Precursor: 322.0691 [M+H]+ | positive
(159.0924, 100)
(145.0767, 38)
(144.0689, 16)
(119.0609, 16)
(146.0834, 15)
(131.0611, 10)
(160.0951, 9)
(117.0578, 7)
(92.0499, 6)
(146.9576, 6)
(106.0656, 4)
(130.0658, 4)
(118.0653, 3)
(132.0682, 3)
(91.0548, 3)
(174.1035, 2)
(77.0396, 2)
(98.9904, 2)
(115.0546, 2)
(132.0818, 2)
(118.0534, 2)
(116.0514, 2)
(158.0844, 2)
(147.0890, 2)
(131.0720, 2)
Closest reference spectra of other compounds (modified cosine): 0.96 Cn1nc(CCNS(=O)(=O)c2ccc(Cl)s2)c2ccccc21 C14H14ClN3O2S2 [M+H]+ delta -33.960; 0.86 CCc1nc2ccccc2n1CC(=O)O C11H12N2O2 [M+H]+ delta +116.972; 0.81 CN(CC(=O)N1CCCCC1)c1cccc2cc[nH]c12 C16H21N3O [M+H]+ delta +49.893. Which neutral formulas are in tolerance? C11H13F6NOS (-1.2 ppm), C14H15N3O2S2 (+3.9 ppm), C19H15NS2 (-8.6 ppm), C16H16ClNO2S (+8.7 ppm); 77 CHNOPSFCl formulas within 10 ppm. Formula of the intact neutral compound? C14H15N3O2S2. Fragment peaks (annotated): 159.0924 C10H11N2+, 145.0767 C9H9N2+, 144.0689 C9H8N2+, 131.0611 C8H7N2+, 119.0609 C7H7N2+. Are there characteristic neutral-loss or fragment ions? 77.0396 = phenyl. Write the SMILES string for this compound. Cn1nc(CCNS(=O)(=O)c2cccs2)c2ccccc21. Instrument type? Bruker timsTOF Pro 2. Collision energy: 40 eV. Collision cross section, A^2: 168.2.
